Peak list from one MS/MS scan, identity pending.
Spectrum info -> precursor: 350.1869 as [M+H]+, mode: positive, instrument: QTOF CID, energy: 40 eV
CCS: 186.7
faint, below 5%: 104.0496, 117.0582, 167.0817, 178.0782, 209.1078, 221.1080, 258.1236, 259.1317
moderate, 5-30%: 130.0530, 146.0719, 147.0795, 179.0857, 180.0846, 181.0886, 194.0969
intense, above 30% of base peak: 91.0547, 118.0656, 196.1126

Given [M+H]+, one obtains M = 350.1869 - 1.0073 = 349.1796 Da.
Of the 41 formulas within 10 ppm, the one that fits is C21H23N3O2 (+1.7 ppm, RDBE 12).
Assigned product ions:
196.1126 C14H14N+, loss of C7H10N2O2
181.0886 C13H11N+, loss of C8H13N2O2
179.0857 C14H11+, loss of C7H13N3O2
146.0719 C8H8N3+, loss of C13H16O2
130.0530 C8H6N2+, loss of C13H18NO2
118.0656 C8H8N+, loss of C13H16N2O2
91.0547 C7H7+, loss of C14H17N3O2; benzyl/tropylium
The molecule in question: 2-benzyl-N-{[5-(oxan-4-yl)-1,2,4-oxadiazol-3-yl]methyl}aniline (C21H23N3O2), SMILES c1ccc(Cc2ccccc2NCc2noc(C3CCOCC3)n2)cc1.
